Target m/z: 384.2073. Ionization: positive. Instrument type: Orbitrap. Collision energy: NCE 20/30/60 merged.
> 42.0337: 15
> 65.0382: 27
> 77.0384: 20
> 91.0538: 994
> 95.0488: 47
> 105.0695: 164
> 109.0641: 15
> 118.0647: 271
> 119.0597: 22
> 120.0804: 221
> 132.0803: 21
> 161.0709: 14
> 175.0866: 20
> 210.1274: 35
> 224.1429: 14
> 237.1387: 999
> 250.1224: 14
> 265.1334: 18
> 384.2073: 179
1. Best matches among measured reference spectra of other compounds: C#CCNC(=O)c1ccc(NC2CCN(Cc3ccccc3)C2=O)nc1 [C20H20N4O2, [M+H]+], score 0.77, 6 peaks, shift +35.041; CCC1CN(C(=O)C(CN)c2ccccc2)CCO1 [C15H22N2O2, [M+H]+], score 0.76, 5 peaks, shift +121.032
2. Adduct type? [M+H]+
3. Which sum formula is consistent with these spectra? C25H25N3O
4. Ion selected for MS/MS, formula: C25H26N3O+
5. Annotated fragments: 237.1387 C16H17N2+, 118.0647 C8H8N+, 91.0538 C7H7+
6. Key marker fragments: 91.0538 = benzyl/tropylium
7. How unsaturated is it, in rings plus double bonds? 15
8. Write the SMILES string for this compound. CC(=NN1C(=O)CN(Cc2ccccc2)C1c1ccc(C)cc1)c1ccccc1
